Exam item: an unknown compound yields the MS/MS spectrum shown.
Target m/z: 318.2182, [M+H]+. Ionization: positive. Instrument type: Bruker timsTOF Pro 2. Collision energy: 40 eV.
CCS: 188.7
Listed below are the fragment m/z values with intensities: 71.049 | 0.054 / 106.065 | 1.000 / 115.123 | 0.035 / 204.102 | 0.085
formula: C18H27N3O2
smiles: CCN1CCN(Cc2ccc(NC(=O)C3CCCO3)cc2)CC1
